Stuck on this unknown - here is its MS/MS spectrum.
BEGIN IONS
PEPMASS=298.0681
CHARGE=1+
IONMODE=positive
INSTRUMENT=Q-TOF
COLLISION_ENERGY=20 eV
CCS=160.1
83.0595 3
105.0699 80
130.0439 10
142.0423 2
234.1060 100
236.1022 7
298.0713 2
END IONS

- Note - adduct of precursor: [M+H]+
- Formula: C12H15N3O2S2
- Which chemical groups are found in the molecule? aniline nitrogen, sulfonamide, benzene ring
- What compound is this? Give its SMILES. C(C)c1nnc(NS(=O)(=O)Cc2ccccc2C)s1
- So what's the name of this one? N-(5-ethyl-1,3,4-thiadiazol-2-yl)-1-(2-methylphenyl)methanesulfonamide
